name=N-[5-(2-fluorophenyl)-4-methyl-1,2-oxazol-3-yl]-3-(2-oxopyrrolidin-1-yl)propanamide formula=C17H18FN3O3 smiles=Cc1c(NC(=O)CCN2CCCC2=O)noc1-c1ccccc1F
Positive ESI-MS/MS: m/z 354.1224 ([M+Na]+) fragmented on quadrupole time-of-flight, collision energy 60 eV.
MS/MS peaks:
intense, above 30% of base peak: [86.097 114.092]
moderate, 5-30%: [70.066 83.050 84.081 96.080 118.051 130.027 166.998]
faint, below 5%: [85.089 100.076 112.077 140.072 150.092 167.984]
